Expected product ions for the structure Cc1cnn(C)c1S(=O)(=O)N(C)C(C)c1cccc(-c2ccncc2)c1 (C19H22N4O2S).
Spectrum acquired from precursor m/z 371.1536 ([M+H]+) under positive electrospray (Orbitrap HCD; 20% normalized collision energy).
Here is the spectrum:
182.0967 6
190.0646 9
197.1080 3
371.1531 100
